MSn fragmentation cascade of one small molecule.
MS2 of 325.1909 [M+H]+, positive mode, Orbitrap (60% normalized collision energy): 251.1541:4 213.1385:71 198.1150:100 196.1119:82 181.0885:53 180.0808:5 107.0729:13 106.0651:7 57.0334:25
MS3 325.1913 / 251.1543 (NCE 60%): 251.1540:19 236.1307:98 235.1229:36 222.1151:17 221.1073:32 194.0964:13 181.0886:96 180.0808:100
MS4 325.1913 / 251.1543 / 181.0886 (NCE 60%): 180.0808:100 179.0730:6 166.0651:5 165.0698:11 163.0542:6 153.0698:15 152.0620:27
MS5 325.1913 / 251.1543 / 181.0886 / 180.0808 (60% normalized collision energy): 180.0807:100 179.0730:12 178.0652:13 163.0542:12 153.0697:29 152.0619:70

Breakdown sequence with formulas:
C20H25N2O2+, minus C3H6O2 gives C17H19N2+
formula	C20H24N2O2
smiles	CCC(=O)Nc1ccc(-c2ccc(NC(=O)CC)c(C)c2)cc1C
